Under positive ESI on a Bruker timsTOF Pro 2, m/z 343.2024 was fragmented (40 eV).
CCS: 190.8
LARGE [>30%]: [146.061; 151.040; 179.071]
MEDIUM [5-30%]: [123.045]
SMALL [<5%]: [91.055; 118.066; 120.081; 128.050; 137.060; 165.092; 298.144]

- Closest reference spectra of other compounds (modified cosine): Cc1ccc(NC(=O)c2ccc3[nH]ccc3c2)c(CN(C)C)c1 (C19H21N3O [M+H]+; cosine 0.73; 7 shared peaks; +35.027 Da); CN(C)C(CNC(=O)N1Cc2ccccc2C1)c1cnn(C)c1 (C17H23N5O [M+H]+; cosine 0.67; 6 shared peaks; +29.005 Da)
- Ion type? [M+H]+
- Exact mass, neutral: 342.1943
- MolecularFormula: C20H26N2O3
- Identify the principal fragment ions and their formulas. 179.071 C10H11O3+, 151.040 C8H7O3+, 146.061 C9H8NO+, 123.045 C7H7O2+, 120.081 C8H10N+
- Structural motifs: amide, methoxy, tertiary amine, benzene ring
- Putative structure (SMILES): c1(OC)cc(C(=O)Nc2ccc(C)cc2CN(C)C)ccc1OCC
